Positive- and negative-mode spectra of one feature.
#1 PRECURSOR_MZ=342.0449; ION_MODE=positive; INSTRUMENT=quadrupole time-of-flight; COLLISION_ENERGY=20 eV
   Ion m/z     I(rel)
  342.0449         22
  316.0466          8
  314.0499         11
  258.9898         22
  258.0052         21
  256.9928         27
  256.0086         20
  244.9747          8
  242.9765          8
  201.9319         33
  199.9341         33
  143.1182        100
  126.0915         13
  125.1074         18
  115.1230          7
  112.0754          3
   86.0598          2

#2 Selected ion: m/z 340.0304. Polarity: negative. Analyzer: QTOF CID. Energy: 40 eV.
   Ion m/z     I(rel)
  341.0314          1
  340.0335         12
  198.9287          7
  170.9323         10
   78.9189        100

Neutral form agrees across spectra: 341.0376 from 342.0449 as [M+H]+; 341.0377 from 340.0304 as [M-H]-.
Which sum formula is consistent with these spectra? C13H16BrN3O3. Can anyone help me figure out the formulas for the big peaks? from the [M-H]- precursor, 198.9287 C6H2BrNO2-, 170.9323 C5H2BrNO-, 78.9189 Br-. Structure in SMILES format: CN1CCN(C(=O)c2c[nH]c(=O)c(Br)c2)C(C)(C)C1=O.
